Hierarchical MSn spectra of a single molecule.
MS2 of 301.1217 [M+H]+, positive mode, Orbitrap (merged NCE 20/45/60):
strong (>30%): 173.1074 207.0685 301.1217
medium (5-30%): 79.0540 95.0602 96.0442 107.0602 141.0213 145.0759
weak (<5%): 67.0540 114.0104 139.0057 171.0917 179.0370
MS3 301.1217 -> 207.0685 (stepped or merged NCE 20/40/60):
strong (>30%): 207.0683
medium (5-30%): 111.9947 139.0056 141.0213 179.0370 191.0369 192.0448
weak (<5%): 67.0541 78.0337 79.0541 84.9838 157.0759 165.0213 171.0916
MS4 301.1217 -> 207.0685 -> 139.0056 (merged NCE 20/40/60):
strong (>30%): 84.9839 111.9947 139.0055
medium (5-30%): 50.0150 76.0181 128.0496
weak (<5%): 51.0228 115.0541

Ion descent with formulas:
C16H18ClN4+ -(C5H6N2)-> C11H12ClN2+ -(C5H8)-> C6H4ClN2+
1. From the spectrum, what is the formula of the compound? C16H17ClN4
2. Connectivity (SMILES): Clc1cnccc1N1CCC2CN(c3ccccn3)CC21
